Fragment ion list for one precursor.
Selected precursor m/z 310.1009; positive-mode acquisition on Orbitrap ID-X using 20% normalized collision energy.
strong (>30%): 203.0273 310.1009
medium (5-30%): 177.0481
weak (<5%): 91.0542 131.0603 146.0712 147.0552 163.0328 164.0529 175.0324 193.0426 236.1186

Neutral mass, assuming [M+H]+: 310.1009 - 1.0073 = 309.0936 Da.
20 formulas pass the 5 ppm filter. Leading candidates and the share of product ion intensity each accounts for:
C11H14F3N3O4 -0.1 ppm, 88%
C17H15N3OS +0.1 ppm, 100%
C14H16FN3O2S -3.6 ppm, 99%
Fragment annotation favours C17H15N3OS, with a +0.1 ppm error and RDBE of 12.
Here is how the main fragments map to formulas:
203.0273 C10H7N2OS+, loss of C7H9N
177.0481 C9H9N2S+, loss of C8H7NO
Rough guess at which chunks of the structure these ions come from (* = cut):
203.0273 *C(=O)CSc1ncnc2ccccc12
177.0481 *CSc1ncnc2ccccc12
Output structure O=C(CSc1ncnc2ccccc12)NCc1ccccc1, formula C17H15N3OS.
